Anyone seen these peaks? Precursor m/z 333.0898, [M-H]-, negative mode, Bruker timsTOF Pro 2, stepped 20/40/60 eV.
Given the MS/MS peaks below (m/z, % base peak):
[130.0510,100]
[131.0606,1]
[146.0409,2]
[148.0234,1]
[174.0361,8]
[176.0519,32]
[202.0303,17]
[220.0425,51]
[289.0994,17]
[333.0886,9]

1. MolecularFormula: C16H15FN2O5
2. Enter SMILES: O=C(O)C1COCCN1C(=O)Cc1coc(-c2ccc(F)cc2)n1
3. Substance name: 4-{2-[2-(4-fluorophenyl)-1,3-oxazol-4-yl]acetyl}morpholine-3-carboxylic acid
